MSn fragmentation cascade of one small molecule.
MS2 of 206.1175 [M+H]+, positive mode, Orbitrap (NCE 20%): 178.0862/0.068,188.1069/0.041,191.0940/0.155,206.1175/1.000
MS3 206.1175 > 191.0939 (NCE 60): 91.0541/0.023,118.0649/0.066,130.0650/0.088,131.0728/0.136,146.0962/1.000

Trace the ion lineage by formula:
C12H16NO2+ -(CH3)-> C11H13NO2+
Question: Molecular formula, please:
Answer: C12H15NO2
Question: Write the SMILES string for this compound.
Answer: CN1CCCc2cc(CC(=O)O)ccc21
